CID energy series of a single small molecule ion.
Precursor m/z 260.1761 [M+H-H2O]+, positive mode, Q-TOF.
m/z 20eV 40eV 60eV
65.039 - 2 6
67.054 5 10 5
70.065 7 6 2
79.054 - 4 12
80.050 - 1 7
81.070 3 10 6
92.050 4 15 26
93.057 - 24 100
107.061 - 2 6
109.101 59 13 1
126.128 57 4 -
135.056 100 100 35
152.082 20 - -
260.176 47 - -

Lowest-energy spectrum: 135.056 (C7H7N2O+) on top. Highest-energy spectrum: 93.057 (C6H7N+) on top.
Q: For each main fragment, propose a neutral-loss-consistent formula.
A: 152.082 C7H10N3O+, 135.056 C7H7N2O+, 126.128 C8H16N+, 109.101 C8H13+, 93.057 C6H7N+, 92.050 C6H6N+, 79.054 C6H7+, 67.054 C5H7+
Q: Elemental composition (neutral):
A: C15H23N3O2
Q: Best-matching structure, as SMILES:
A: CC(C)C(O)C1(CNC(=O)NCc2cccnc2)CC1
